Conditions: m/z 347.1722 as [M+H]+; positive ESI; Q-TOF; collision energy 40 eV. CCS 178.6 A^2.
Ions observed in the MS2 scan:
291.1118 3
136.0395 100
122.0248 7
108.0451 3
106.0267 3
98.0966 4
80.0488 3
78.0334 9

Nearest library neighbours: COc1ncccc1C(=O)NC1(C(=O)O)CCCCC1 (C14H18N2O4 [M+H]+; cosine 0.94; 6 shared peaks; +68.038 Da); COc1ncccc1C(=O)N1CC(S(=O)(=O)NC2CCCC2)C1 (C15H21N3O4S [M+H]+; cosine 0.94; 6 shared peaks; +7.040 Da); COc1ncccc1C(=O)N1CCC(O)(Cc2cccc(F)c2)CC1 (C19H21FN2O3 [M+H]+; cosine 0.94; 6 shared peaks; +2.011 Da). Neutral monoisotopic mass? 346.1641. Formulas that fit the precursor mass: C11H28Cl2N6O2 (-0.5 ppm), C17H22N4O4 (+2.4 ppm), C16H26O8 (+6.2 ppm); 52 CHNOPSFCl formulas within 10 ppm. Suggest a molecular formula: C17H22N4O4. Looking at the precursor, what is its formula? C17H23N4O4+. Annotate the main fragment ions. 136.0395 C7H6NO2+, 122.0248 C6H4NO2+, 78.0334 C5H4N+. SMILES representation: COCc1nc(C2CCCCCN2C(=O)c2cccnc2OC)no1. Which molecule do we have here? 2-[5-(methoxymethyl)-1,2,4-oxadiazol-3-yl]-1-(2-methoxypyridine-3-carbonyl)azepane.
